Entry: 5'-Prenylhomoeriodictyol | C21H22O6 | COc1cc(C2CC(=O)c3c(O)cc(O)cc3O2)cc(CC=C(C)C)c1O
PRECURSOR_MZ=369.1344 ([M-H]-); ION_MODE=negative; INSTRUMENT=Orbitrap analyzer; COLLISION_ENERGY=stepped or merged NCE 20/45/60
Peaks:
n	Product m/z	norm. int. [%]	Ion
1	65.0030	11
2	107.0136	16	C6H3O2-
3	108.0215	19	C6H4O2-
4	136.0164	16	C7H4O3-
5	151.0034	33	C7H3O4-
6	164.0113	40	C8H4O4-
7	202.0994	9	C13H14O2-
8	369.1319	100	C21H21O6-
